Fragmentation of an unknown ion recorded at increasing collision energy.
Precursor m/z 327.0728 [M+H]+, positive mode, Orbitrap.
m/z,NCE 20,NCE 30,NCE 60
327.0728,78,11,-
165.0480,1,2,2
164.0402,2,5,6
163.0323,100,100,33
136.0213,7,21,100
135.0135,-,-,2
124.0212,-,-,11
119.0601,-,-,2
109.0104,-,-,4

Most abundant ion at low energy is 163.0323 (C8H7N2S+); at high energy it is 136.0213 (C7H6NS+).
{"formula": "C16H14N4S2", "smiles": "c1ccc2c(c1)N=C(NNC1=Nc3ccccc3SC1)CS2", "name": "3-[2-(2H-1,4-benzothiazin-3-yl)hydrazino]-2H-1,4-benzothiazine"}
